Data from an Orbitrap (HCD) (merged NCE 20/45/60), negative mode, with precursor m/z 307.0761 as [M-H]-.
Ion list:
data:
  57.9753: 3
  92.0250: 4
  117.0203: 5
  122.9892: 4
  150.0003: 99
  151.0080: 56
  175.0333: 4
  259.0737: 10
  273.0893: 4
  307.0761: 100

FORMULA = C15H12N6S
SMILES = Cc1nc2ccccc2nc1CSc1ncnc2nc[nH]c12
